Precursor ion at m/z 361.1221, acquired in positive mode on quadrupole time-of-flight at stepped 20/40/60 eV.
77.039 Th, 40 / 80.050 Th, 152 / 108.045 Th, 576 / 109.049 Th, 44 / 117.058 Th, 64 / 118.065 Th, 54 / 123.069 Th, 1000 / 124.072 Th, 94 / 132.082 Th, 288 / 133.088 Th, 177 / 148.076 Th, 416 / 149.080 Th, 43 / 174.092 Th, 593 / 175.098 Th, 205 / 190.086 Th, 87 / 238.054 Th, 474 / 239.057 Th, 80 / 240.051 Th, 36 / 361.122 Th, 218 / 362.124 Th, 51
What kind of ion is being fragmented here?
[M+H]+
Based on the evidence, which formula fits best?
C18H20N2O4S
Compound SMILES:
COc1ccccc1NS(=O)(=O)c1ccc2c(c1)CCCN2C(C)=O
